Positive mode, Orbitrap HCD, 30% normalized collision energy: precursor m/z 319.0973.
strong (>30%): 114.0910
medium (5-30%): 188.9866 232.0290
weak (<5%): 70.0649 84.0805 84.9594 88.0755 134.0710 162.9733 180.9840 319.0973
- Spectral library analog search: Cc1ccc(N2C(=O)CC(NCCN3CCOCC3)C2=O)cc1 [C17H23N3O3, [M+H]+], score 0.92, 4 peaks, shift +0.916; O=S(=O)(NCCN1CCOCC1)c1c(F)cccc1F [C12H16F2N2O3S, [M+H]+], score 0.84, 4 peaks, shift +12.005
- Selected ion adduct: [M+H]+
- Deduce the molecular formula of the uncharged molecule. C14H20Cl2N2O2
- Can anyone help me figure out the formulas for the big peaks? 232.0290 C10H12Cl2NO+, 188.9866 C8H7Cl2O+, 114.0910 C6H12NO+
- Neutral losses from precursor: C4H9NO (morpholine) to 232.0290
- Structure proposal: COc1c(Cl)cc(Cl)cc1CNCCN1CCOCC1
